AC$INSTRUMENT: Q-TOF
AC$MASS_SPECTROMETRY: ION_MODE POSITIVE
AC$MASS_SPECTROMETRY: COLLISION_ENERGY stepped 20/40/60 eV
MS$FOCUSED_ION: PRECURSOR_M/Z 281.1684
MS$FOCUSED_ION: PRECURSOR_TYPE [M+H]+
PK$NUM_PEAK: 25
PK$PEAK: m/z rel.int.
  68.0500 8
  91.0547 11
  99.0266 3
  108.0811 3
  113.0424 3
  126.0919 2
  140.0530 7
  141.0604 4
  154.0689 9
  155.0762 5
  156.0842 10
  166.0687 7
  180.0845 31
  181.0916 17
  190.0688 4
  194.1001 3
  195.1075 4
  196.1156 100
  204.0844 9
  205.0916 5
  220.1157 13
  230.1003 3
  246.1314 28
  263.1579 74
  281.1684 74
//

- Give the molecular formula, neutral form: C15H24N2OS
- SMILES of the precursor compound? CC(C)(C)c1csc(CC2(O)CC3CCC(C2)N3)n1
